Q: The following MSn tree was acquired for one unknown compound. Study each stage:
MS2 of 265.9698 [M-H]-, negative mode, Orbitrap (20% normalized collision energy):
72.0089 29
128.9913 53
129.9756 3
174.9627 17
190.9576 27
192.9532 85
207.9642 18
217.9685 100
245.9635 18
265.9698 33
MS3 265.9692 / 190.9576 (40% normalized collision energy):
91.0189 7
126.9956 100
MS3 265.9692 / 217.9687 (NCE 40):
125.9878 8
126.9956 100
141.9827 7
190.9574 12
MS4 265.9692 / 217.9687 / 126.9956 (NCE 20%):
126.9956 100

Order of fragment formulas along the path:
C8H6ClFNO4S-, minus CHFO gives C7H5ClNO3S-
Question: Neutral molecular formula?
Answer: C8H7ClFNO4S
Question: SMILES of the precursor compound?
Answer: O=C(O)CNS(=O)(=O)c1cc(Cl)ccc1F
Question: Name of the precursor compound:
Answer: 2-[(5-Chloro-2-fluorophenyl)sulfonylamino]acetic acid
